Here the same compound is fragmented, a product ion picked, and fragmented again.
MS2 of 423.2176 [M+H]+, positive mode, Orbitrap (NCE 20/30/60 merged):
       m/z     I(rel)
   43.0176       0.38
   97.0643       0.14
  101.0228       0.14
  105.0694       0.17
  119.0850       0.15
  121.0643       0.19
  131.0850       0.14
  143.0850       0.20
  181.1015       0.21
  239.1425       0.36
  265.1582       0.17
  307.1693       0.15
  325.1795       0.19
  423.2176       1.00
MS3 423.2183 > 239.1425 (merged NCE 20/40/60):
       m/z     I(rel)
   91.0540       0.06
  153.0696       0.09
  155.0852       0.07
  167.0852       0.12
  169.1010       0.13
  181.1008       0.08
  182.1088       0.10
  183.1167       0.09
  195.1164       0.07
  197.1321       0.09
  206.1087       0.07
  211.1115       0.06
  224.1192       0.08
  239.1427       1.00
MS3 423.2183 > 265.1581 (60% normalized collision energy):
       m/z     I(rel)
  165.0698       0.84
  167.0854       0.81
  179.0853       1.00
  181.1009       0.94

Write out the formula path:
C23H32FO6+ -(C6H13FO5)-> C17H19O+
C23H32FO6+ -(C4H11FO5)-> C19H21O+
{"formula": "C23H31FO6", "smiles": "CC(=O)OCC(=O)C1(O)CCC2C3CCC4=CC(=O)CCC4(C)C3(F)C(O)CC21C", "name": "Fludrocortisone acetate"}
